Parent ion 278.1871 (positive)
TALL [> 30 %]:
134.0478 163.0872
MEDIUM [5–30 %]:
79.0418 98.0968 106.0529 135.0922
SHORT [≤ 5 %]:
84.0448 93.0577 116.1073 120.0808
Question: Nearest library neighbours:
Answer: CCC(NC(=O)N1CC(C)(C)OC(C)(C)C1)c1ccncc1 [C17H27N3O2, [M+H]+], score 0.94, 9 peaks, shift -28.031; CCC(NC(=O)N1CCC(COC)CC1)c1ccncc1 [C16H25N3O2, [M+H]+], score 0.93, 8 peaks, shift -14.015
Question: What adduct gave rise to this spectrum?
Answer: [M+H]+
Question: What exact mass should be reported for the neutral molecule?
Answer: 277.1790
Question: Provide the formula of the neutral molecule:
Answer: C15H23N3O2
Question: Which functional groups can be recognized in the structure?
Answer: urea, pyridine, morpholine
Question: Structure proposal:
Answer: CCC(NC(=O)N1CC(C)OC(C)C1)c1ccncc1
Question: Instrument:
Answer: Bruker timsTOF Pro 2
Question: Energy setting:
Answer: 40 eV
Question: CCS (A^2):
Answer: 175.4
